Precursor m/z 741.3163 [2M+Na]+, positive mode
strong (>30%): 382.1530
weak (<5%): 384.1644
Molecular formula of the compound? C22H21N3O2. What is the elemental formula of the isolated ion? C44H42N6NaO4+. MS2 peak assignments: 382.1530 C22H21N3NaO2+. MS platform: Bruker timsTOF Pro 2. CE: 60 eV. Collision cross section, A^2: 286.4.
